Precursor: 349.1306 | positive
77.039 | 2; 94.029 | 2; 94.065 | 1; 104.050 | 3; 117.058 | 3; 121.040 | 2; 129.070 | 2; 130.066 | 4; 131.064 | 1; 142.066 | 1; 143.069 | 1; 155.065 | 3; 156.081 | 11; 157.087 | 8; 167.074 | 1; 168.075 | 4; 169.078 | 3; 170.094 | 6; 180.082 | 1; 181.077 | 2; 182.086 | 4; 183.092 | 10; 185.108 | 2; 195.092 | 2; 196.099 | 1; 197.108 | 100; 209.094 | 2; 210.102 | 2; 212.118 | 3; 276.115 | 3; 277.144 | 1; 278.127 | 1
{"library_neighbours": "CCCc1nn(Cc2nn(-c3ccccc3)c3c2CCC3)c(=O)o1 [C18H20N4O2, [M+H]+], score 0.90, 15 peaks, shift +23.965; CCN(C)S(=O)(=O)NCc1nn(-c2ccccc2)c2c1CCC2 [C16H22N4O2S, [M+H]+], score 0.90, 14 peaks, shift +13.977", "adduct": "[M+H]+", "formula": "C19H16N4O3", "fragments": "197.108 C13H13N2+, 183.092 C12H11N2+, 182.086 C12H10N2+, 169.078 C11H9N2+, 104.050 C7H6N+", "smiles": "O=c1oc(-c2ccco2)nn1Cc1nn(-c2ccccc2)c2c1CCC2", "instrument": "Bruker timsTOF Pro 2", "collision_energy": "40 eV", "ccs": "184.9"}
